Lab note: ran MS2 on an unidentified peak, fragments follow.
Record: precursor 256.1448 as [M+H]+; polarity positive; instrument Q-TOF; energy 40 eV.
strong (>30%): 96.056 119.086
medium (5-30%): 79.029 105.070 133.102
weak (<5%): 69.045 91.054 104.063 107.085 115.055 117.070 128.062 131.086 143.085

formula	C15H17N3O
smiles	Cc1cc(C)cc(CCC(=O)Nc2cnccn2)c1
